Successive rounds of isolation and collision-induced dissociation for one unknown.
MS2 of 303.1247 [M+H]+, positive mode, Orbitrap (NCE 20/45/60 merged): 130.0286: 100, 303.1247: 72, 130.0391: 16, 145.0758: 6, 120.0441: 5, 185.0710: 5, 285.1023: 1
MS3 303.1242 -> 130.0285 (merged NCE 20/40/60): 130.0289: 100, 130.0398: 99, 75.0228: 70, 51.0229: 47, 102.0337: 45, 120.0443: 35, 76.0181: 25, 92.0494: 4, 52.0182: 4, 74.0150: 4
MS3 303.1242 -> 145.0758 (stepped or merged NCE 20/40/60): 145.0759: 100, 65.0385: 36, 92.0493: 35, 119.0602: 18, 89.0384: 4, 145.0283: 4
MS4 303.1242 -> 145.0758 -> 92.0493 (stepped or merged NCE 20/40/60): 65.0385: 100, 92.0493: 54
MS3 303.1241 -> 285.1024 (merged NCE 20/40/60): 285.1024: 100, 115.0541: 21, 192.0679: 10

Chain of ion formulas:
C18H15N4O+ -(C10H11N3)-> C8H4NO+
C18H15N4O+ -(C9H6N2O)-> C9H9N2+ -(C3H3N)-> C6H6N+
{"formula": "C18H14N4O", "smiles": "N#Cc1cccc(C(=O)N2CC(n3cnc4ccccc43)C2)c1"}
